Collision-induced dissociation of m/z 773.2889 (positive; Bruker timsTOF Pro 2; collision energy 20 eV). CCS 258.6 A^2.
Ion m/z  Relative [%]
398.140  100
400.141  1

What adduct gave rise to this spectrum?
[2M+Na]+
Deduce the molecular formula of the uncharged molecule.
C20H25NO4S
Annotated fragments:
398.140 C20H25NNaO4S+
